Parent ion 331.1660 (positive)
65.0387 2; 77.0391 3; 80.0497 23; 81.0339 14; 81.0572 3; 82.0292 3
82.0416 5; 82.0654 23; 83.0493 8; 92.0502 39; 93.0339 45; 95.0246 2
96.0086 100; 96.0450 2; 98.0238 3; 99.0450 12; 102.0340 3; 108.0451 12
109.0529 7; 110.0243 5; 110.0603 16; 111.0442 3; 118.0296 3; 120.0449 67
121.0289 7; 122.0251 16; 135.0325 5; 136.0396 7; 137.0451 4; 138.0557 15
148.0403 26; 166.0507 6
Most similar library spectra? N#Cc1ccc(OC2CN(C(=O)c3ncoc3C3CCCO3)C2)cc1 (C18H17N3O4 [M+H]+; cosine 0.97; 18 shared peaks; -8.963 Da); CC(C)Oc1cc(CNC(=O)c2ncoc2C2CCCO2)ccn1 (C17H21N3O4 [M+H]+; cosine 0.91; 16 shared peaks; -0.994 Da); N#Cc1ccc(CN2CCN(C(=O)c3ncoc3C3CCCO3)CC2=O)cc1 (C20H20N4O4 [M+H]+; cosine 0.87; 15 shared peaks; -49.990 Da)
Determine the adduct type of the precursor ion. [M+H]+
What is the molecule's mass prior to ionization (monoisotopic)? 330.1580
Which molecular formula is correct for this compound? C18H22N2O4
Proposed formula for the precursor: C18H23N2O4+
Structure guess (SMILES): Cc1ccccc1OC(C)CNC(=O)c1ncoc1C1CCCO1
Which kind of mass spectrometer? Bruker timsTOF Pro 2
CE: 60 eV
CCS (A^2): 177.1
